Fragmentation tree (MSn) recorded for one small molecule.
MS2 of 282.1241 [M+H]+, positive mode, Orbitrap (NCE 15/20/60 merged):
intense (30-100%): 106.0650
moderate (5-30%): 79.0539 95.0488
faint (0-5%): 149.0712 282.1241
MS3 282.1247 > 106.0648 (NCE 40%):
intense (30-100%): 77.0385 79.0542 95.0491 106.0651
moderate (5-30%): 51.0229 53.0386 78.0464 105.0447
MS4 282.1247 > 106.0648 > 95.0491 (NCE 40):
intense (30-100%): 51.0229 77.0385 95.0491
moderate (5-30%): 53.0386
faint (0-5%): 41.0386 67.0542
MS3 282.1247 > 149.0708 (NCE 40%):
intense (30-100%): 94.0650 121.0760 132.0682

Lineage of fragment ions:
C16H16N3O2+ -(C9H8N2O2)-> C7H8N+
C16H16N3O2+ -(C8H7NO)-> C8H9N2O+
Question: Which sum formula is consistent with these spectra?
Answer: C16H15N3O2
Question: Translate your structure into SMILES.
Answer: O=C1CN(C(=O)CNc2ccccc2)c2ccccc2N1
